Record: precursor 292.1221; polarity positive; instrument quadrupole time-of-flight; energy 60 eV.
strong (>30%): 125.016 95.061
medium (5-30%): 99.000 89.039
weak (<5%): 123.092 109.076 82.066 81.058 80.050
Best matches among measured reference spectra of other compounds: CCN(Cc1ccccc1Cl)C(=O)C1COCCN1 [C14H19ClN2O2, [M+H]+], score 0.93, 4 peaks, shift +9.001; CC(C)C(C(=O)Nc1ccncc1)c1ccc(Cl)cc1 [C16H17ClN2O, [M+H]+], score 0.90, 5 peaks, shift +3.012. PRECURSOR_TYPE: [M+H]+. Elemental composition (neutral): C15H18ClN3O. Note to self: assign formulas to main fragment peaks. 125.016 C7H6Cl+, 95.061 C5H7N2+, 89.039 C7H5+. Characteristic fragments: 125.016 = chlorobenzyl. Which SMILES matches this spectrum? Cn1cc(CCCNC(=O)Cc2ccc(Cl)cc2)cn1.
